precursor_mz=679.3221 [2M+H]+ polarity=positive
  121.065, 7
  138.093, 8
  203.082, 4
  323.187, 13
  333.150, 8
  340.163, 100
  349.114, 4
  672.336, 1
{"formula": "C17H20F3N3O", "smiles": "c12nc(C(F)(F)F)c(CNCc3ccccc3OC)n1CCCC2", "instrument": "Bruker timsTOF Pro 2", "collision_energy": "20/40/60 eV combined", "ccs": "240.9"}
